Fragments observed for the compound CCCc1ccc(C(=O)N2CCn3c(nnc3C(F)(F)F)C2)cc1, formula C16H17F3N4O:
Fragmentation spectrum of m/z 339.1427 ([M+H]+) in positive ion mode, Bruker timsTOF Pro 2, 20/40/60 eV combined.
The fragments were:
339.1434 1000; 147.0819 752; 91.0552 264; 119.0865 76; 117.0707 27
